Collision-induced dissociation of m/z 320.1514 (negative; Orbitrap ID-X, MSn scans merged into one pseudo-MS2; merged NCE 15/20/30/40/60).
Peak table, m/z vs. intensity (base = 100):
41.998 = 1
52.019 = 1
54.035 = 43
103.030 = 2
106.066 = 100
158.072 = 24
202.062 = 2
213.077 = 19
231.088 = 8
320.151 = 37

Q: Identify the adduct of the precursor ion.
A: [M-H]-
Q: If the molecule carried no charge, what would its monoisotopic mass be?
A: 321.1590
Q: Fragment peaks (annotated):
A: 213.077 C11H9N4O-, 158.072 C9H8N3-, 106.066 C7H8N-
Q: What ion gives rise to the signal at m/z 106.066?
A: C7H8N-
Q: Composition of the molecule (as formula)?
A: C18H19N5O
Q: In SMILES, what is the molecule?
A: Cc1ccccc1NC(=O)NCc1cc(-c2ccncc2)nn1C
